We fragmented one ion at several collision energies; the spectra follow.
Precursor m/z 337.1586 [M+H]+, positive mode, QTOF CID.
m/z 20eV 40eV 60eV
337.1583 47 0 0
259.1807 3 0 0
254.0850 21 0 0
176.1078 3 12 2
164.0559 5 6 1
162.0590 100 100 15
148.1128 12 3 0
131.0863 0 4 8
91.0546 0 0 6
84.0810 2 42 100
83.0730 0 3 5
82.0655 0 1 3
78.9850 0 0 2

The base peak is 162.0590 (C6H12NO2S+) when the collision energy is low and 84.0810 (C5H10N+) when it is high.
1. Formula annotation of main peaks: 176.1078 C11H14NO+; 162.0590 C6H12NO2S+; 148.1128 C10H14N+; 84.0810 C5H10N+
2. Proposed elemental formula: C17H24N2O3S
3. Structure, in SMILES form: C1C(c2ccccc2)CCN1C(=O)C1CCCCN1S(C)(=O)=O
